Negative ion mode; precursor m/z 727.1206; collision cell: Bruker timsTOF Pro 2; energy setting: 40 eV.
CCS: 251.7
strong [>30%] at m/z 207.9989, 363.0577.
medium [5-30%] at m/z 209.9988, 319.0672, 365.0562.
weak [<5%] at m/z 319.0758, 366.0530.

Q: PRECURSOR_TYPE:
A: [2M-H]-
Q: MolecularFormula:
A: C17H17ClN2O3S
